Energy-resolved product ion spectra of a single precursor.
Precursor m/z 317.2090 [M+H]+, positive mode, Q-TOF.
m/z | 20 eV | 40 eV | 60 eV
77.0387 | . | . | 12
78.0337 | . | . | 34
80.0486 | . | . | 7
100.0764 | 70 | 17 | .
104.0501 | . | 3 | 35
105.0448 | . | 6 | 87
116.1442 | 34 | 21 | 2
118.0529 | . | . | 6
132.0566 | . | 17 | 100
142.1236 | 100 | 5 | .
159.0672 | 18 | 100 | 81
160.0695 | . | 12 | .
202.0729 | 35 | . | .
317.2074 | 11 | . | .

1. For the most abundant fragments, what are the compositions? 202.0729 C9H8N5O+, 159.0672 C8H7N4+, 142.1236 C8H16NO+, 116.1442 C7H18N+, 105.0448 C6H5N2+, 100.0764 C5H10NO+, 78.0337 C5H4N+, 77.0387 C6H5+
2. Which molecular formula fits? C16H24N6O
3. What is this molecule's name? 3-(2-methylpropyl)-3-(propan-2-yl)-1-{[2-(1H-1,2,4-triazol-1-yl)pyridin-3-yl]methyl}urea
4. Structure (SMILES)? CC(C)CN(C(=O)NCc1cccnc1-n1cncn1)C(C)C
